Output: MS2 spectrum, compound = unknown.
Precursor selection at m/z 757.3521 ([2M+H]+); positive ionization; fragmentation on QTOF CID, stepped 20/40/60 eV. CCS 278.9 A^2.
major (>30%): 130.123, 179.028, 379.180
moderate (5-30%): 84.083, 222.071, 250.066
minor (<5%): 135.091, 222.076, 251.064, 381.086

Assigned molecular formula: C18H26N4O3S. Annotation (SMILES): CCOC1CCN(C(=O)C(C)NC(=O)c2cc3c(C)nn(C)c3s2)CC1.
